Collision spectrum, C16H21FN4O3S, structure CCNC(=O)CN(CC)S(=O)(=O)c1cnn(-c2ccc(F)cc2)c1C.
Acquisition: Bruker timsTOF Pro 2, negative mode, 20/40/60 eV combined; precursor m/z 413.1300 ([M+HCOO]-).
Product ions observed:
strong (>30%): 175.068 [C10H8FN2-] 239.030 [C10H8FN2O2S-] 367.124 [C16H20FN4O3S-]
medium (5-30%): 134.041
weak (<5%): 159.036 [C9H4FN2-]
Collision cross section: 190.2
